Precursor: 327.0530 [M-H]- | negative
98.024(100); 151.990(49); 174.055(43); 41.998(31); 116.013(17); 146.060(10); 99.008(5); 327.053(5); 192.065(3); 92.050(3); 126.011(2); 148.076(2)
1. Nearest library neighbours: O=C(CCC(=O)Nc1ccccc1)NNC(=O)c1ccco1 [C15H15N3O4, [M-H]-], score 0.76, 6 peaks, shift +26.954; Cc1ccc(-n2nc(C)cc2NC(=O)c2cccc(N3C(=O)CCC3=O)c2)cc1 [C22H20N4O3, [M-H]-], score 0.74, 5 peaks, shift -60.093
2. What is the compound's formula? C17H13ClN2O3
3. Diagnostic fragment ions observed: 41.998 = cyanate
4. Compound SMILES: N(C(=O)c1ccc(N2C(=O)CCC2=O)cc1)c1ccc(Cl)cc1
5. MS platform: Orbitrap ID-X
6. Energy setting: NCE 60
